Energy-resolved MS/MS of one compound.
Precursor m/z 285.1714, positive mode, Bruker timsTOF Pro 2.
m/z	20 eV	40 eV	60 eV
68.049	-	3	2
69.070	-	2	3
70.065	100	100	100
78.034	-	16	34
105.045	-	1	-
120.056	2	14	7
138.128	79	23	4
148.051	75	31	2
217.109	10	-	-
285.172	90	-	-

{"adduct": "[M+H]+", "fragments": "217.109 C11H13N4O+; 148.051 C7H6N3O+; 138.128 C9H16N+; 120.056 C6H6N3+; 78.034 C5H4N+; 70.065 C4H8N+", "formula": "C16H20N4O", "smiles": "c1ccc(-c2noc(C3CCCN3C3CCCC3)n2)nc1"}
